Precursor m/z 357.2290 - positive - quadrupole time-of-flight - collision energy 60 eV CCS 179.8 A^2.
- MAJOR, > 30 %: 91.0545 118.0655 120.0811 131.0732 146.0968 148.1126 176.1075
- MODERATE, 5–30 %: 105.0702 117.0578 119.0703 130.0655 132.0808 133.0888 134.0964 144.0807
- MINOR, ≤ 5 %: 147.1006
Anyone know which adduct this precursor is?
[M+H]+
Give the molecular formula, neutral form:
C20H28N4O2
What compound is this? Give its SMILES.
OC1CC(Cn2cccn2)CC1NCc1ccccc1N1CCOCC1
